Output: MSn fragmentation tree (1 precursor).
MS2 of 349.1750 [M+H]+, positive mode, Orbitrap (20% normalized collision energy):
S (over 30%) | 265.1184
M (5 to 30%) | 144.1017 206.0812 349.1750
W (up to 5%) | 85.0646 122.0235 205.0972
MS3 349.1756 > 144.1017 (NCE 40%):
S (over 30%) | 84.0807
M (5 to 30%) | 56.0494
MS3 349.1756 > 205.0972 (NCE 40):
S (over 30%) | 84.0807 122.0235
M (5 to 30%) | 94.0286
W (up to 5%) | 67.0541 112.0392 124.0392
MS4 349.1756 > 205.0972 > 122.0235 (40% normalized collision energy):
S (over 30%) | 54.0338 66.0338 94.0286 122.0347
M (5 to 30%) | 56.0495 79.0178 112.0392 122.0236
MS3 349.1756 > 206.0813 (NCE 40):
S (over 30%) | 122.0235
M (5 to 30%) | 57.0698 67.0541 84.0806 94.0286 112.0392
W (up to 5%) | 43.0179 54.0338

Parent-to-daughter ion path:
C18H25N2O5+ -(C11H11NO3)-> C7H14NO2+
C18H25N2O5+ -(C7H12O3)-> C11H13N2O2+ -(C5H9N)-> C6H4NO2+
C18H25N2O5+ -(C7H13NO2)-> C11H12NO3+
Formula	C18H24N2O5
Smiles	COC(=O)C1CCCCN1C(=O)c1ccc(OC2CCOCC2)nc1
